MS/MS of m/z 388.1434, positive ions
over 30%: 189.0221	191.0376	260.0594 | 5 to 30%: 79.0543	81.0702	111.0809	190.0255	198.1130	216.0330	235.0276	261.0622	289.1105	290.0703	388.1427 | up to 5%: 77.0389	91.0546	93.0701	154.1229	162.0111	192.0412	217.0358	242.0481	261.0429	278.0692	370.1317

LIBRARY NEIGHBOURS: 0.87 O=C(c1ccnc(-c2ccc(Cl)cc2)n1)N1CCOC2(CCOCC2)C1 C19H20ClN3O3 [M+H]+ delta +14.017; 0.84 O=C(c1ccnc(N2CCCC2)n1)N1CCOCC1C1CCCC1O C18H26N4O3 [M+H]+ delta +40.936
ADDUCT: [M+H]+
NEUTRAL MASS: 387.1350
FORMULA: C20H22ClN3O3
FRAGMENTS: 260.0594 C13H11ClN3O+, 191.0376 C10H8ClN2+, 189.0221 C10H6ClN2+
SMILES: O=C(c1ccnc(-c2ccc(Cl)cc2)n1)N1CCOCC2(CCOCC2)C1
NAME: 11-[2-(4-chlorophenyl)pyrimidine-4-carbonyl]-3,8-dioxa-11-azaspiro[5.6]dodecane
INSTRUMENT: Bruker timsTOF Pro 2
COLLISION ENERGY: 40 eV
CCS: 192.9
